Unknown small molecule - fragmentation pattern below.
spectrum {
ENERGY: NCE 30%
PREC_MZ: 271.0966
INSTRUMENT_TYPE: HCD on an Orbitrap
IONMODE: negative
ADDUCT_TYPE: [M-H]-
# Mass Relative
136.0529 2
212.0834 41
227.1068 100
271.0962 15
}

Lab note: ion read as [M-H]-, so M = 271.0966 + 1.0073 = 272.1039 Da.
Even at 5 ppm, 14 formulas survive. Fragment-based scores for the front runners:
C10H17N4O3P +0.2 ppm, 100%
C11H17ClN4O2 -0.5 ppm, 100%
C16H16O4 -3.6 ppm, 100%
Tie-break: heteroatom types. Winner C16H16O4 (-3.6 ppm, RDBE 9); runner-up C10H17N4O3P needs more element kinds.
Product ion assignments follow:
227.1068 C15H15O2-, loss of carbon dioxide (CO2)
212.0834 C14H12O2-, loss of C2H3O2
Cleaved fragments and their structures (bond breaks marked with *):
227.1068 *c1c(O)cc(OC)cc1CCc1ccccc1
212.0834 *Oc1cc(O)c(*)c(CCc2ccccc2)c1
Which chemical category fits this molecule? Phenylpropanoids and polyketides / Stilbenes
The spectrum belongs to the C16H16O4 compound COc1cc(O)c(C(=O)O)c(CCc2ccccc2)c1.
Alternative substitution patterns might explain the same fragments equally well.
